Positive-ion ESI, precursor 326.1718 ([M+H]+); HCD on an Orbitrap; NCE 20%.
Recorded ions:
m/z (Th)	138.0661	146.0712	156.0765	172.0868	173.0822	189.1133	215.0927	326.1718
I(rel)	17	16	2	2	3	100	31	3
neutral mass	325.1651
candidate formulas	C16H27N3S2 (-0.4 ppm), C15H29ClFNOS (+0.9 ppm), C16H19N7O (-1.8 ppm), C11H19F4N7 (+2.2 ppm); 16 CHNOPSFCl formulas within 5 ppm
formula	C16H19N7O
fragments	215.0927 C11H11N4O+; 189.1133 C10H13N4+; 138.0661 C6H8N3O+
smiles	c1cc(C#N)cnc1N1CCN(C(=O)Nc2cnn(CC)c2)CC1
name	4-(5-cyanopyridin-2-yl)-N-(1-ethyl-1H-pyrazol-4-yl)piperazine-1-carboxamide
